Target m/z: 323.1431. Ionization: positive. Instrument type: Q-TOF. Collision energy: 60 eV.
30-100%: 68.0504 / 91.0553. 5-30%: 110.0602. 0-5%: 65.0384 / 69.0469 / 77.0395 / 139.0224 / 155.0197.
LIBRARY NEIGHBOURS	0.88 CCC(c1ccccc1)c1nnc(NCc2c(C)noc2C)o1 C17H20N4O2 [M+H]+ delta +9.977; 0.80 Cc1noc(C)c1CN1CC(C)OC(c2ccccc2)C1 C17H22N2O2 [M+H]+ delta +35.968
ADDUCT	[M+H]+
FORMULA	C16H22N2O3S
RDBE	7
SMILES	Cc1onc(C)c1CNC(C)CS(=O)(=O)c1ccc(C)cc1
